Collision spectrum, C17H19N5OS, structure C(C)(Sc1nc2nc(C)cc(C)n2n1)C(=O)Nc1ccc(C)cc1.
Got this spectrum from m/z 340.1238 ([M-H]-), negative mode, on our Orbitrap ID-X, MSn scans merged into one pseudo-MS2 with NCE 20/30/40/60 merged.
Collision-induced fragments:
m/z 41.014 I 3
m/z 66.010 I 37
m/z 71.979 I 3
m/z 105.046 I 9
m/z 116.051 I 4 [C8H6N-]
m/z 131.061 I 24
m/z 146.060 I 24 [C7H6N4-]
m/z 147.067 I 59 [C7H7N4-]
m/z 178.032 I 19 [C7H6N4S-]
m/z 179.039 I 17 [C7H7N4S-]
m/z 252.125 I 100
m/z 340.124 I 18 [C17H18N5OS-]
